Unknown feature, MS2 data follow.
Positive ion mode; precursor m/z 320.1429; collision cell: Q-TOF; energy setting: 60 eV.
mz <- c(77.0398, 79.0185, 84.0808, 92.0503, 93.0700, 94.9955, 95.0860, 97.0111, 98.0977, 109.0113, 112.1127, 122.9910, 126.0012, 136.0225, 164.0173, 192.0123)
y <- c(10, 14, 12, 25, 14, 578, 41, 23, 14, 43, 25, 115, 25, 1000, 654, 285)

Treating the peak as [M+H]+ leaves a neutral of 320.1429 - 1.0073 = 319.1356 Da.
Mass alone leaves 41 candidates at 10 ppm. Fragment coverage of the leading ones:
C16H21N3O2S +0.6 ppm, 95%
C11H22ClN7S +3.2 ppm, 66%
C14H26NO3PS -4.6 ppm, 67%
C9H18FN9OS +5.4 ppm, 86%
Fragment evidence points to C16H21N3O2S; deviation +0.6 ppm, 8 rings plus double bonds.
Fragment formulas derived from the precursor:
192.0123 C9H6NO2S+, loss of C7H16N2
164.0173 C8H6NOS+, loss of C8H16N2O
136.0225 C7H6NS+, loss of C9H16N2O2
95.0860 C7H11+, loss of C9H11N3O2S
Parts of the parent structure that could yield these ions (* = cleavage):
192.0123 *C(=O)c1coc(-c2csc(C)n2)c1
164.0173 *c1coc(-c2csc(C)n2)c1
Final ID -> Cc1nc(-c2cc(C(=O)N3CCCC(C)C3CN)co2)cs1 | C16H21N3O2S
